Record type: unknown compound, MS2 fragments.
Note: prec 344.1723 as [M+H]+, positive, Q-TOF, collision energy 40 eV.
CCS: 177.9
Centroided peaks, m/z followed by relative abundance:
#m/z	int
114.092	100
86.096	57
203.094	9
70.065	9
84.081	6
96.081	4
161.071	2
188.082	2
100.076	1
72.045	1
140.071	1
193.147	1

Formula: C17H21N5O3
Smiles: CC1CN(C)CC(c2nc(-c3cccc(N4CCNC4=O)c3)no2)O1
